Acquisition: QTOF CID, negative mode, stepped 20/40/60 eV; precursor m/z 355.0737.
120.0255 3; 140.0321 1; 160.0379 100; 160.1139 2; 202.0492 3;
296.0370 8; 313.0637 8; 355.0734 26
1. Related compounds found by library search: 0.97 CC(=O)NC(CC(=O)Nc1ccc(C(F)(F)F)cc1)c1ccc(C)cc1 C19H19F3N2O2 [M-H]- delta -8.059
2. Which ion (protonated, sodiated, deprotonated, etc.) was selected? [M-H]-
3. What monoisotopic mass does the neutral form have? 356.0806
4. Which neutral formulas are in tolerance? C16H15F3N2O2S (+1.0 ppm), C15H17ClF4O3 (+2.1 ppm), C12H14FN6O4P (+3.3 ppm), C11H22ClN4O3PS (-8.1 ppm); 132 CHNOPSFCl formulas within 10 ppm
5. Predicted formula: C16H15F3N2O2S
6. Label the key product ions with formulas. 313.0637 C14H12F3N2OS-, 296.0370 C14H9F3NOS-, 160.0379 C7H5F3N-, 120.0255 C7H3FN-
7. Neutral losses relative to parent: C2H2O (ketene) to 313.0637
8. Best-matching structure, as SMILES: CC(=O)NC(CC(=O)Nc1cccc(C(F)(F)F)c1)c1cccs1
